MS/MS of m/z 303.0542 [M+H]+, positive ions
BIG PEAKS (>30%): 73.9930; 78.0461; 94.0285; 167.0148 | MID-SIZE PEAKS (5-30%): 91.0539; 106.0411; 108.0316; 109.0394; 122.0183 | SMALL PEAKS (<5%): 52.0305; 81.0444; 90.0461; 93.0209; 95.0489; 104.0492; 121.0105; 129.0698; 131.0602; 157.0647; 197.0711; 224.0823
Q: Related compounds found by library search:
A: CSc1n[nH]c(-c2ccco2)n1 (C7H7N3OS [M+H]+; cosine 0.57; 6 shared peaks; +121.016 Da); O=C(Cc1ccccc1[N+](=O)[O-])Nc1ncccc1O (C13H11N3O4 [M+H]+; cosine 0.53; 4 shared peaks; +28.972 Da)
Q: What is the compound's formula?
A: C13H10N4O3S
Q: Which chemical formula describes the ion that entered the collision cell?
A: C13H11N4O3S+
Q: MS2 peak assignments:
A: 167.0148 C6H5N3OS+, 122.0183 C7H6S+, 121.0105 C7H5S+, 106.0411 C7H6O+, 94.0285 C5H4NO+, 91.0539 C7H7+, 78.0461 C6H6+
Q: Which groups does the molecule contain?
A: nitro; thioether; benzene ring; furan
Q: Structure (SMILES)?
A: O=[N+]([O-])c1ccc(CSc2n[nH]c(-c3ccco3)n2)cc1
Q: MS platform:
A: Orbitrap ID-X
Q: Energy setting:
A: NCE 60
